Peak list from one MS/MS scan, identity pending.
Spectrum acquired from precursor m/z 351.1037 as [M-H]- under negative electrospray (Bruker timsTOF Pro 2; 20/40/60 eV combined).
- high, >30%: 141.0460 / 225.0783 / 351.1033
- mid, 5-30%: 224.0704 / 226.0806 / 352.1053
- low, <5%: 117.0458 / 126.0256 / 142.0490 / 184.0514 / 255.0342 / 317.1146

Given [M-H]-, one obtains M = 351.1037 + 1.0073 = 352.1110 Da.
Elemental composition C17H16N6OS (+1.0 ppm, RDBE 13), picked from 103 formulas within 10 ppm.
Top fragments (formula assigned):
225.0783 C12H9N4O-, loss of C5H6N2S
224.0704 C12H8N4O-, loss of C5H7N2S
Proposed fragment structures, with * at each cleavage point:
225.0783 *Cc1nc2c(cnn2-c2ccccc2)c(=O)[nH]1
224.0704 *Cc1nc2c(cnn2-c2ccccc2)c(=O)[nH]1
What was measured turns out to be Cc1nc(SCc2nc3c(cnn3-c3ccccc3)c(=O)[nH]2)[nH]c1C, i.e. C17H16N6OS.
Other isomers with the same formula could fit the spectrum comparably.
